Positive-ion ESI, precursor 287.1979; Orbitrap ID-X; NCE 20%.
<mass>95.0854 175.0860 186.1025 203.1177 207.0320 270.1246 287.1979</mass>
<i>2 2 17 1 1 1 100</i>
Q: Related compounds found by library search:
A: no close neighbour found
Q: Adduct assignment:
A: [M+H]+
Q: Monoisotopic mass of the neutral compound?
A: 286.1906
Q: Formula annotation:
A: C15H22N6
Q: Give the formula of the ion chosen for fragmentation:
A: C15H23N6+
Q: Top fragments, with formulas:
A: 186.1025 C11H12N3+
Q: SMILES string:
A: Cc1nc(C2CCCN(c3cc(C(C)C)ncn3)C2)n[nH]1
